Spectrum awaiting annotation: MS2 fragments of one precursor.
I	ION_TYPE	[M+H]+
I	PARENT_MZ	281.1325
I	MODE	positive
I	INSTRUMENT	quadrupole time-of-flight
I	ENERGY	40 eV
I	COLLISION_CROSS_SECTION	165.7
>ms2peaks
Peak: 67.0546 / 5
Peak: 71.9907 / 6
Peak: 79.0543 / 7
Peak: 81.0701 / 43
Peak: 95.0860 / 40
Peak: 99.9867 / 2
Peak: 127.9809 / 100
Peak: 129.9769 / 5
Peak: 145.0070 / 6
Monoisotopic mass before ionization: 280.1245
Precursor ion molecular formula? C14H21N2O2S+
MS2 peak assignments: 127.9809 C4H2NO2S+; 95.0860 C7H11+; 81.0701 C6H9+; 79.0543 C6H7+; 71.9907 C2H2NS+
Top-ranked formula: C14H20N2O2S
Any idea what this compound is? 2-oxo-N-{spiro[4.5]decan-6-yl}-2,3-dihydro-1,3-thiazole-4-carboxamide
Annotated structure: O=C(NC1CCCCC12CCCC2)c1csc(=O)[nH]1
